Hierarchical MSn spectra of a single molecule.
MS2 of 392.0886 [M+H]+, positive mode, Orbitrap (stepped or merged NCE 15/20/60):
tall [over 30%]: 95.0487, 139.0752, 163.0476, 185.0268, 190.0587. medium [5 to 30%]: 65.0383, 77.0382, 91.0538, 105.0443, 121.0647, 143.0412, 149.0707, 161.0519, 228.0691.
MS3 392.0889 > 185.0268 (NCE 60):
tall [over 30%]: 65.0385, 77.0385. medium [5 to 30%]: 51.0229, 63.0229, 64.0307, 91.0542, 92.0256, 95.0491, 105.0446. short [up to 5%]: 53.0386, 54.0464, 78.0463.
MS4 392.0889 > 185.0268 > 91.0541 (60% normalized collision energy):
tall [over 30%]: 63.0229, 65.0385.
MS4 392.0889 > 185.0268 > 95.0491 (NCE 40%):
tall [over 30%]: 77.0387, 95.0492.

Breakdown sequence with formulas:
C15H17F3N3O4S+ -(C7H8F3N3O)-> C8H9O3S+ -(CH2O3S)-> C7H7+
C15H17F3N3O4S+ -(C7H8F3N3O)-> C8H9O3S+ -(C2H2O2S)-> C6H7O+
Formula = C15H16F3N3O4S
Smiles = CCOc1cccc(S(=O)(=O)NC(=O)C(C)n2ccc(C(F)(F)F)n2)c1
